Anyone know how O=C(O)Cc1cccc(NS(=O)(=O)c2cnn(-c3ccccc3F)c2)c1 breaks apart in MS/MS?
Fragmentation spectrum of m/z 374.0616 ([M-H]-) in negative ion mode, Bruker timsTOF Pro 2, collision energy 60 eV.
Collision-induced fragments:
{"Mz": [159.036,141.045,161.051,133.033,139.030,134.041,140.036,95.031,110.041,113.027], "intensity": [100,12,10,8,5,5,3,3,3,2]}
